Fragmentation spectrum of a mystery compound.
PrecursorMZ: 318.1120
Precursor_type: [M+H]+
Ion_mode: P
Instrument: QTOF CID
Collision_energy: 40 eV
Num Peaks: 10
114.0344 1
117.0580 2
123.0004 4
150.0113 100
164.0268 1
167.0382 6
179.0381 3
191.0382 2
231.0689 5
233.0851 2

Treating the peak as [M+H]+ leaves a neutral of 318.1120 - 1.0073 = 317.1047 Da.
Taking C15H16ClN5O from the 56 candidates at 10 ppm (+1.2 ppm error, RDBE 10).
Major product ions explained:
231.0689 C13H12ClN2+, loss of C2H5N3O
167.0382 C8H8ClN2+, loss of C7H9N3O
150.0113 C8H5ClN+, loss of C7H12N4O
123.0004 C7H4Cl+, loss of C8H13N5O
Annotation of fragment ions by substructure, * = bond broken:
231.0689 *CC1(*)CCN(Cc2ccc(Cl)cc2C#N)C1
167.0382 *N(*)Cc1ccc(Cl)cc1C#N
150.0113 *Cc1ccc(Cl)cc1C#N
123.0004 *Cc1ccc(Cl)cc1*
Structure: N#Cc1cc(Cl)ccc1CN1CCC(O)(Cn2ccnn2)C1 (C15H16ClN5O).
